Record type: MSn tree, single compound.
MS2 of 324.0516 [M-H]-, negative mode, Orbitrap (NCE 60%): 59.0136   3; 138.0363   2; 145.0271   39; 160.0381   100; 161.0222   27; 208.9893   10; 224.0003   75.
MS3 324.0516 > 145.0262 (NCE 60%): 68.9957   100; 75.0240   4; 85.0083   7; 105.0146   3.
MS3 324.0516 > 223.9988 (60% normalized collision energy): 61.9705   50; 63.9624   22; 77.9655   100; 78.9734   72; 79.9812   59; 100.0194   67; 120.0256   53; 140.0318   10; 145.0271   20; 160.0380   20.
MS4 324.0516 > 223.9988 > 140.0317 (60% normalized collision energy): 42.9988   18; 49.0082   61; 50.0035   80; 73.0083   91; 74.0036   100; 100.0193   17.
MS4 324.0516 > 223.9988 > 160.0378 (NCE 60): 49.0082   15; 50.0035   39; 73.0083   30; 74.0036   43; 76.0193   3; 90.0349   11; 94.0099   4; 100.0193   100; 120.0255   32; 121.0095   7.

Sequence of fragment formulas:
C12H13F3NO4S- -(C5H9NO4S)-> C7H4F3-
Formula: C12H14F3NO4S
Smiles: O=S(=O)(NCC1(O)CCOC1)c1ccc(C(F)(F)F)cc1
